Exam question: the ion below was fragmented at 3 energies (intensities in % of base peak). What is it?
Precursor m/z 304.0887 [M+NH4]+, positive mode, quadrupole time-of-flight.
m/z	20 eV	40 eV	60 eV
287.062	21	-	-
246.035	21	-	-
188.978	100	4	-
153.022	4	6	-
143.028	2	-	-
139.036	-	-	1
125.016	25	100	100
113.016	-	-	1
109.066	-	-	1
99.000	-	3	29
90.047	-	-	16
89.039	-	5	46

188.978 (C7H6ClO2S+) is most intense at low collision energy but is overtaken by 125.016 (C5H5N2S+) at high collision energy.
FORMULA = C12H15ClN2O2S
SMILES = CCC(CC#N)NS(=O)(=O)c1ccc(Cl)cc1C
NAME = 4-chloro-N-(1-cyanobutan-2-yl)-2-methylbenzene-1-sulfonamide
